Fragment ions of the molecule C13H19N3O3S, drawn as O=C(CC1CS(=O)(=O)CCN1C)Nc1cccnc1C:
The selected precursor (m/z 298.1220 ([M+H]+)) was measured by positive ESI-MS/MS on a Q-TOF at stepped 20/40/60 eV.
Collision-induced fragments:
strong (>30%): 109.077 [C6H9N2+] 151.087 [C8H11N2O+] 298.123 [C13H20N3O3S+]
medium (5-30%): 82.066 [C5H8N+] 108.069 [C6H8N2+] 110.066 135.056 [C7H7N2O+] 148.044 [C5H10NO2S+]
weak (<5%): 133.077 [C8H9N2+] 161.072 [C9H9N2O+] 176.095 [C10H12N2O+]
